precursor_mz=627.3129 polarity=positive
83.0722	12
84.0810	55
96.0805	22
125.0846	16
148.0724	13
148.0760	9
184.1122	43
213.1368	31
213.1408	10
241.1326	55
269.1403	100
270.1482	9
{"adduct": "[2M+H]+", "neutral_mass": "313.1539", "formula": "C16H19N5O2", "smiles": "NC(=O)C1(NC(=O)Cn2cc(-c3ccccc3)nn2)CCCC1", "name": "1-[2-(4-phenyl-1H-1,2,3-triazol-1-yl)acetamido]cyclopentane-1-carboxamide", "instrument": "Bruker timsTOF Pro 2", "collision_energy": "60 eV"}
